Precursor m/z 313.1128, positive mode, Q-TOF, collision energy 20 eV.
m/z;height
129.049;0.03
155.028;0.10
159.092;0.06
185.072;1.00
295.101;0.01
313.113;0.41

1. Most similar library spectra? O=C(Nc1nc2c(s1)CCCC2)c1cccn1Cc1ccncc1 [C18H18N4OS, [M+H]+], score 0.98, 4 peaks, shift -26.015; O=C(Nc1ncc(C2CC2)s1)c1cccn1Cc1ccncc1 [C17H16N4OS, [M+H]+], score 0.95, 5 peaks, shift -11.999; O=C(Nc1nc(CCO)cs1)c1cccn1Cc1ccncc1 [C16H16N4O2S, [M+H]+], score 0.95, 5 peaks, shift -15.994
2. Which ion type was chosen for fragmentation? [M+H]+
3. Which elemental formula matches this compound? C16H16N4OS
4. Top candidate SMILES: CCc1cnc(NC(=O)c2cccn2Cc2ccncc2)s1
